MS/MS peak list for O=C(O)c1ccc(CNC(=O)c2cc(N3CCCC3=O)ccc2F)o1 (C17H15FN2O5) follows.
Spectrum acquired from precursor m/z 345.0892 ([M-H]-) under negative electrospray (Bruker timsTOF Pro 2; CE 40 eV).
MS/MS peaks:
| m/z | rel. int. | ion |
|---|---|---|
| 95.030 | 212 | C6H4F- |
| 130.066 | 220 | C9H8N- |
| 134.041 | 134 | C8H5FN- |
| 148.057 | 210 | C9H7FN- |
| 150.072 | 901 | C9H9FN- |
| 158.062 | 457 | C10H8NO- |
| 178.068 | 999 | C10H9FNO- |
| 212.059 | 180 | C12H8N2O2- |
